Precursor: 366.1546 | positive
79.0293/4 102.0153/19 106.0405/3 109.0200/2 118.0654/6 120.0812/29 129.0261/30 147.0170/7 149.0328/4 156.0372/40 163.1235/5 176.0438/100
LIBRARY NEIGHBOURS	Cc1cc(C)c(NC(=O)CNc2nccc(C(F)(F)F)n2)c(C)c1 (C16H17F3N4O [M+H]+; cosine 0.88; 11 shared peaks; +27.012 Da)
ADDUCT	[M+H]+
NEUTRAL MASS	365.1463
FORMULA	C17H18F3N5O
SMILES	O=C(CNc1nccc(C(F)(F)F)n1)N1CCN(c2ccccc2)CC1
NAME	1-(4-phenylpiperazin-1-yl)-2-{[4-(trifluoromethyl)pyrimidin-2-yl]amino}ethan-1-one
INSTRUMENT	Bruker timsTOF Pro 2
COLLISION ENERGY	60 eV
CCS	184.5
